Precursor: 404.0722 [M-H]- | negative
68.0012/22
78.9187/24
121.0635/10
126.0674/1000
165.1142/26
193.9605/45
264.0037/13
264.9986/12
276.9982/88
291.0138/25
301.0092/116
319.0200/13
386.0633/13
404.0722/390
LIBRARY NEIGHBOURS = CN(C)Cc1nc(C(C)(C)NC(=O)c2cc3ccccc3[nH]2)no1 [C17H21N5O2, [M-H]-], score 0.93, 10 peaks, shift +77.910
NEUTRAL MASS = 405.0800
FORMULA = C17H20BrN5O2
PRECURSOR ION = C17H19BrN5O2-
FRAGMENTS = 301.0092 C13H10BrN4-, 276.9982 C12H10BrN2O-, 193.9605 C8H5BrN-, 126.0674 C5H8N3O-
DIAGNOSTIC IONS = 78.9187 = bromide
RDBE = 10
SMILES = CN(C)Cc1nc(C(C)(C)NC(=O)c2cc3ccc(Br)cc3[nH]2)no1
INSTRUMENT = Bruker timsTOF Pro 2
COLLISION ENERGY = stepped 20/40/60 eV
CCS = 192.7
